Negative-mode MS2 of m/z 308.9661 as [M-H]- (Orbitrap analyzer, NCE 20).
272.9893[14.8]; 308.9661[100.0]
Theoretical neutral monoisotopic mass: 309.9734
Best-fit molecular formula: C13H8Cl2N2OS
Assign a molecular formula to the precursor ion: C13H7Cl2N2OS-
What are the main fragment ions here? 272.9893 C13H6ClN2OS-
2D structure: O=C1CN=C(c2ccccc2Cl)c2cc(Cl)sc2N1
